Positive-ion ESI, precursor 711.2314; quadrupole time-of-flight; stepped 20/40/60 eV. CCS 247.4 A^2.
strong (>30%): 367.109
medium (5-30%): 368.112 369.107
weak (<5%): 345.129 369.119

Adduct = [2M+Na]+
Neutral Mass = 344.1195
Formula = C18H20N2O3S
Fragments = 367.109 C18H20N2NaO3S+
